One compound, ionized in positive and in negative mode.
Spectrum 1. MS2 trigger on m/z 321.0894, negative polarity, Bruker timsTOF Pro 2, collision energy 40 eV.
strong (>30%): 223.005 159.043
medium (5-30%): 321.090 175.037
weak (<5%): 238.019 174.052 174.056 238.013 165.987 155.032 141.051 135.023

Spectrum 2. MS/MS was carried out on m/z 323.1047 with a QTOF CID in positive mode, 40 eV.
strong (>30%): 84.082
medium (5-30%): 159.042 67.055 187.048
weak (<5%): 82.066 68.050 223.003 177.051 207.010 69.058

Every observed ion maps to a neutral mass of 322.0967 from 321.0894 as [M-H]-, 322.0974 from 323.1047 as [M+H]+.
formula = C13H17F3N2O2S
fragments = from the [M+H]+ precursor, 159.042 C8H6F3+; 84.082 C5H10N+; 82.066 C5H8N+; 67.055 C5H7+
smiles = Cc1ccc(S(=O)(=O)NC(CN)C2CC2)cc1C(F)(F)F
